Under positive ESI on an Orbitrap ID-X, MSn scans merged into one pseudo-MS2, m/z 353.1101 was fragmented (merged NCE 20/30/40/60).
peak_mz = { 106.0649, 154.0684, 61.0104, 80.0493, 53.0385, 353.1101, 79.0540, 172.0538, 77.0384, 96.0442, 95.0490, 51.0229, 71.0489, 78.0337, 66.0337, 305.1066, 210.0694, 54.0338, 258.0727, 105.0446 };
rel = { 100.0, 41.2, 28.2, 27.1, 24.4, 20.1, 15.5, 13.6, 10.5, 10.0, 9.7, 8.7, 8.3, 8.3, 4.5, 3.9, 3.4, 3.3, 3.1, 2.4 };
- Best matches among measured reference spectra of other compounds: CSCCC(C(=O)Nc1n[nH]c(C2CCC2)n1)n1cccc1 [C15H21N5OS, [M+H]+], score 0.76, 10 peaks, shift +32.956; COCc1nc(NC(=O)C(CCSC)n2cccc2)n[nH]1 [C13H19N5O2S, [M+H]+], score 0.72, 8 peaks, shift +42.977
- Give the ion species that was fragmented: [M+H]+
- Neutral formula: C15H20N4O2S2
- Report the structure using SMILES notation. CSCCC(C(=O)Nc1nnc(C2CCCO2)s1)n1cccc1
